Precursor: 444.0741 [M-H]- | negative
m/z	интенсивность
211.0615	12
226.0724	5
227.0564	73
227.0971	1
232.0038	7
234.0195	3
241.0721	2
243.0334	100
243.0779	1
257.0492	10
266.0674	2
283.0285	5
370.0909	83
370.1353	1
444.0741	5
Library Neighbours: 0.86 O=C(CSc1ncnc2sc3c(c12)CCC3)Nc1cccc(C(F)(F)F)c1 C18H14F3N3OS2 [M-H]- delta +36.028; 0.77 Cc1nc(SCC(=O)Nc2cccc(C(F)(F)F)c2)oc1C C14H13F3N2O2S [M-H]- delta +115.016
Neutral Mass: 445.0820
Formula: C20H14F3N5O2S
Fragments: 283.0285 C13H7N4O2S-; 257.0492 C12H9N4OS-
Groups: amide, thioether, benzene ring, pyrazole, pyrimidine, trifluoromethyl
Smiles: O=C(CSc1nc2[nH]ncc2c(=O)n1-c1ccccc1)Nc1cccc(C(F)(F)F)c1
Instrument: Orbitrap ID-X
Collision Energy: NCE 30%
